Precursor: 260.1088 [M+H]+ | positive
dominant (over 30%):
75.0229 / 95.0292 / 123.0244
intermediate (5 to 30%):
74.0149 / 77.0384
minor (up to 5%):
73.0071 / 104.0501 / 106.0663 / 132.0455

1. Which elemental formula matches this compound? C15H14FNO2
2. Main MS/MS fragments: 123.0244 C7H4FO+, 95.0292 C6H4F+, 77.0384 C6H5+, 75.0229 C6H3+, 74.0149 C6H2+
3. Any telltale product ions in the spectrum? 77.0384 = phenyl
4. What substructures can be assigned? amide, methoxy, benzene ring, aryl fluoride
5. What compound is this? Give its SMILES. COCc1ccc(NC(=O)c2ccccc2F)cc1
6. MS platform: Bruker timsTOF Pro 2
7. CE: 60 eV
8. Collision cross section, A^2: 157.8
